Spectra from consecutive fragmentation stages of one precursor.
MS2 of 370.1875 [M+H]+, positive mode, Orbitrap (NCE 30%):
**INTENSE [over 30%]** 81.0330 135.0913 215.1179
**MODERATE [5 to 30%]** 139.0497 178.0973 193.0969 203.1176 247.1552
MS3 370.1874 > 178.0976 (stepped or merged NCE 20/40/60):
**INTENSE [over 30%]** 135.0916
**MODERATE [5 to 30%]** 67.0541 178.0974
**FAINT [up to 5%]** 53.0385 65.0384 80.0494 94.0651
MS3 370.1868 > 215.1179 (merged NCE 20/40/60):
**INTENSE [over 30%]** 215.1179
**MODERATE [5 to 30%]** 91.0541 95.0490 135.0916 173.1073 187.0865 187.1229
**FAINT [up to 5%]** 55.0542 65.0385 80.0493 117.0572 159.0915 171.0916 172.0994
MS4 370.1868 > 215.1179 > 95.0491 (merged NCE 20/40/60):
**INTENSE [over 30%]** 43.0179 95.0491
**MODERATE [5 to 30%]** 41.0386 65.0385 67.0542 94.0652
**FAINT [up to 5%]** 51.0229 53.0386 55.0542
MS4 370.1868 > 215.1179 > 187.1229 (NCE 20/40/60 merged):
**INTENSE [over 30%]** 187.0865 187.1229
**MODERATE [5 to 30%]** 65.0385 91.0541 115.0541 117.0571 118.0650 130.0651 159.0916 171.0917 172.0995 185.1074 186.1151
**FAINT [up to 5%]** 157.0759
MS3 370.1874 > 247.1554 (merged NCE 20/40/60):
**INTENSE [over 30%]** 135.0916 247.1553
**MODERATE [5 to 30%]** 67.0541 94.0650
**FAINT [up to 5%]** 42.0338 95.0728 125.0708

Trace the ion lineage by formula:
C19H24N5O3+ -(C10H12N2O2)-> C9H12N3O+
C19H24N5O3+ -(C6H9N3O2)-> C13H15N2O+ -(C7H8N2)-> C6H7O+
C19H24N5O3+ -(C6H9N3O2)-> C13H15N2O+ -(CO)-> C12H15N2+
Formula	C19H23N5O3
Smiles	C1CCc2c1c(CN(Cc1ccco1)C(=O)c1cn(C)nc1OC)nn2C
